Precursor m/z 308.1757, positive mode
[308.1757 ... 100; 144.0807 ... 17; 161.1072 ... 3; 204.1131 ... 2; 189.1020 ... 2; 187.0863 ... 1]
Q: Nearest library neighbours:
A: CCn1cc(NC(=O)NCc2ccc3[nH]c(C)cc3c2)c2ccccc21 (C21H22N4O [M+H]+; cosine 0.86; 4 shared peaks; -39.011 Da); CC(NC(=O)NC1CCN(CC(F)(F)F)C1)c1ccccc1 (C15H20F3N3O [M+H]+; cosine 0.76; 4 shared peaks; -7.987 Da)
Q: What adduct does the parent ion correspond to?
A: [M+H]+
Q: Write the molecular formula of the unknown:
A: C19H21N3O
Q: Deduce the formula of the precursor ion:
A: C19H22N3O+
Q: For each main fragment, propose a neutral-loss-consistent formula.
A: 161.1072 C10H13N2+, 144.0807 C10H10N+
Q: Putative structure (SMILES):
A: N1(C(=O)NC(C)c2ccccc2)CCC2Cc3ncccc3C21
Q: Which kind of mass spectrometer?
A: Orbitrap ID-X
Q: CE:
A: NCE 20%
